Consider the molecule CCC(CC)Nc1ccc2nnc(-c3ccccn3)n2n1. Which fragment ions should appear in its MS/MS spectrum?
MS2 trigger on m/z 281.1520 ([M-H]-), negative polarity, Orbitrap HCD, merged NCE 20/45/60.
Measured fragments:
89.014	47
141.045	41
196.063	175 C10H6N5-
211.074	27 C10H7N6-
281.152	1000 C15H17N6-
